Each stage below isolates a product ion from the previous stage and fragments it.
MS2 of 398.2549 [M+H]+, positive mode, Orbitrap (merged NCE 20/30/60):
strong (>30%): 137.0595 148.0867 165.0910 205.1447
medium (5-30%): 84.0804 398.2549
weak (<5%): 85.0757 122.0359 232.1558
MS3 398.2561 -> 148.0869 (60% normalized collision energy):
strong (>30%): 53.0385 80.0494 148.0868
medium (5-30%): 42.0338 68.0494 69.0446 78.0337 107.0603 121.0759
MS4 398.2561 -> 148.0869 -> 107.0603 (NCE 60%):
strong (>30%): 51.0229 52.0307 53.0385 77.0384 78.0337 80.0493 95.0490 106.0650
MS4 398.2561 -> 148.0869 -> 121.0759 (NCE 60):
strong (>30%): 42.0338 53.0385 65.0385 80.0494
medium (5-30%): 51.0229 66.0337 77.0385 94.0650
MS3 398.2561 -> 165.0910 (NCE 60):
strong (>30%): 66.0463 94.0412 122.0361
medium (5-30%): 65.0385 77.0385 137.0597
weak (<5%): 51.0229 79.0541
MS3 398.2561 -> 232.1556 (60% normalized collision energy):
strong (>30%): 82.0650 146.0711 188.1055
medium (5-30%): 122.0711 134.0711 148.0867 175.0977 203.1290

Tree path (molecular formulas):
C22H32N5O2+ -(C14H22N2O2)-> C8H10N3+ -(C2H3N)-> C6H7N2+
C22H32N5O2+ -(C14H22N2O2)-> C8H10N3+ -(CHN)-> C7H9N2+
C22H32N5O2+ -(C12H19N5)-> C10H13O2+
C22H32N5O2+ -(C10H14O2)-> C12H18N5+
Formula	C22H31N5O2
Smiles	CCOc1ccc(CN2CCc3nc(N4CCN(C)CC4)ncc3C2)cc1OC
Name	1-{6-[(4-ETHOXY-3-METHOXYPHENYL)METHYL]-5H,6H,7H,8H-PYRIDO[4,3-D]PYRIMIDIN-2-YL}-4-METHYLPIPERAZINE
